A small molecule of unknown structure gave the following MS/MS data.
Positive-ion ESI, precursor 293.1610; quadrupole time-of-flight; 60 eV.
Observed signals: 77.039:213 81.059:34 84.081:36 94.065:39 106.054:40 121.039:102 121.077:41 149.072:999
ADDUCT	[M+H]+
NEUTRAL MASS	292.1535
PRECURSOR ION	C14H21N4O3+
FRAGMENTS	149.072 C8H9N2O+; 121.077 C7H9N2+; 121.039 C6H5N2O+; 106.054 C6H6N2+; 77.039 C6H5+
DIAGNOSTIC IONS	84.081 = tetrahydropyridinium (piperidine type)
FORMULA	C14H20N4O3
RDBE	7
GROUPS	amide, alcohol, piperidine, pyrazole
SMILES	NC(=O)C1(O)CCCN(C(=O)c2[nH]nc3c2CCCC3)C1
